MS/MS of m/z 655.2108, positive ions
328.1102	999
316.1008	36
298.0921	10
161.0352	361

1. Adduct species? [2M+H]+
2. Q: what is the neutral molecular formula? C17H14FN3O3
3. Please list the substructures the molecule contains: amide, benzene ring, imidazole, aryl fluoride
4. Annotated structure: O=C(c1ccc2[nH]c(=O)[nH]c2c1)N1CCOc2cccc(F)c2C1
5. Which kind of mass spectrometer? Bruker timsTOF Pro 2
6. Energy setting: 20/40/60 eV combined
7. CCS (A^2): 216.2
